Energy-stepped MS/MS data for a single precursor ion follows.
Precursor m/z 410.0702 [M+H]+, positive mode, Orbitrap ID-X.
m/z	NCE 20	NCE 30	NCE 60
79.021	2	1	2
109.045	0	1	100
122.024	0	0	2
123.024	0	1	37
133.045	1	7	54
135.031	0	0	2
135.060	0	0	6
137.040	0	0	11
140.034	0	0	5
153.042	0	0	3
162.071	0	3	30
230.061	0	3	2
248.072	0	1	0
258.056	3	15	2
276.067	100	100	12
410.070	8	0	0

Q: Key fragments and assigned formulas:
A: 137.040 C8H6FO+; 123.024 C7H4FO+; 109.045 C7H6F+
Q: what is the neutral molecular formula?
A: C21H13ClFN3O3
Q: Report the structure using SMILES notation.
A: c1cc(F)ccc1C(=O)Cn1cccc(-c2nc(-c3ccccc3Cl)no2)c1=O
